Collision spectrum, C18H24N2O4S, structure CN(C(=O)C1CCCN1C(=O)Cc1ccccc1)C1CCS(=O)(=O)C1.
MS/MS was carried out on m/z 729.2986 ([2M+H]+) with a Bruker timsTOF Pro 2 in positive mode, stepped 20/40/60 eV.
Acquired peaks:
abundant (above 30% of base peak) | 216.1036 [C13H14NO2+] / 188.1078 [C12H14NO+] / 70.0655 [C4H8N+]
low abundance (below 5%) | 217.0997 [C9H17N2O2S+] / 189.1059 [C8H17N2OS+]
